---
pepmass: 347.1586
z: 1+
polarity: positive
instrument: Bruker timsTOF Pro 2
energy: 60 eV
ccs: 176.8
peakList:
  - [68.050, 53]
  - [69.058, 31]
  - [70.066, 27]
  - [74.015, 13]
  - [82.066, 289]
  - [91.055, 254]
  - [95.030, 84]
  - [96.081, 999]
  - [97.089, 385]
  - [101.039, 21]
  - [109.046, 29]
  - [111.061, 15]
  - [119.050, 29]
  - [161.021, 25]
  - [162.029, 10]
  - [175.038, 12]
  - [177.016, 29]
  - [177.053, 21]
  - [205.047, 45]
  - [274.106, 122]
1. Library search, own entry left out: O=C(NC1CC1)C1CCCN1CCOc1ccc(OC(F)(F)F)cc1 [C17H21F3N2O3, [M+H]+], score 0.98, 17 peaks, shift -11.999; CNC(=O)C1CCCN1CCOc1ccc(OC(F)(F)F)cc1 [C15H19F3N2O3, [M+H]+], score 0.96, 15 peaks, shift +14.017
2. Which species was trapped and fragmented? [M+H]+
3. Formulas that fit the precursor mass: C16H21F3N2O3 (+2.6 ppm), C12H20F2N8S (+3.9 ppm), C11H28ClN4O4P (-6.8 ppm); 67 CHNOPSFCl formulas within 10 ppm
4. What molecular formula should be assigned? C16H21F3N2O3
5. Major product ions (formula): 274.106 C13H15F3NO2+, 205.047 C9H8F3O2+, 97.089 C6H11N+, 96.081 C6H10N+, 91.055 C7H7+, 82.066 C5H8N+, 69.058 C4H7N+, 68.050 C4H6N+
6. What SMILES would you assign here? CN(C)C(=O)C1CCCN1CCOc1ccc(OC(F)(F)F)cc1
7. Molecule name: N,N-dimethyl-1-{2-[4-(trifluoromethoxy)phenoxy]ethyl}pyrrolidine-2-carboxamide
